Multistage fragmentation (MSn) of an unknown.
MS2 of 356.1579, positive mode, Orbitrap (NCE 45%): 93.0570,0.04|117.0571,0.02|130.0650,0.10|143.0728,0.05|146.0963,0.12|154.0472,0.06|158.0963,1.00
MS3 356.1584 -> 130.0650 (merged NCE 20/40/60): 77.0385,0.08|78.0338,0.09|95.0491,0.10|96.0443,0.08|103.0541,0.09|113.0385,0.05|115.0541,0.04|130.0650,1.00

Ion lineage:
C17H21F3N3O2+ -(C8H13F3N2O2)-> C9H8N+
adduct: [M+H-H2O]+
formula: C17H22F3N3O3
smiles: CC(C)(NC(=O)C(F)(F)F)C(=O)N1CCC(O)(Cc2ccccn2)CC1
